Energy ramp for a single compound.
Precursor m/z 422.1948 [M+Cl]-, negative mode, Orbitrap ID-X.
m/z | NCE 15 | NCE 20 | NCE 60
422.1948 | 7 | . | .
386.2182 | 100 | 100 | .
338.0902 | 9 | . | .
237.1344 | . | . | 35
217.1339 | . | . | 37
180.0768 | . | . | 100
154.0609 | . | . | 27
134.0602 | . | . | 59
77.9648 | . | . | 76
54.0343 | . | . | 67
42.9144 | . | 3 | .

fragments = 386.2182 C20H28N5O3-, 217.1339 C13H17N2O-, 54.0343 C3H4N-
formula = C20H29N5O3
class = Organoheterocyclic compounds > Diazinanes > Piperazines
name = urapidil
smiles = COc1ccccc1N1CCN(CCCNc2cc(=O)n(C)c(=O)n2C)CC1
